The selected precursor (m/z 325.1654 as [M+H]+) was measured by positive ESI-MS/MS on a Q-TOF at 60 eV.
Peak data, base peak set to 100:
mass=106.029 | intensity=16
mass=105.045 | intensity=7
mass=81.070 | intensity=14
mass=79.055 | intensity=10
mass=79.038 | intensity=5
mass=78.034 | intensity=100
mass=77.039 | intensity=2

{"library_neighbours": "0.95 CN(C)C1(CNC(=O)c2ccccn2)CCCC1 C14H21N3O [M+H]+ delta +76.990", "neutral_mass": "324.1586", "formula": "C18H20N4O2", "smiles": "O=C(NC1CCC(NC(=O)c2ccccn2)CC1)c1ccccn1", "name": "N-[4-(pyridine-2-amido)cyclohexyl]pyridine-2-carboxamide"}
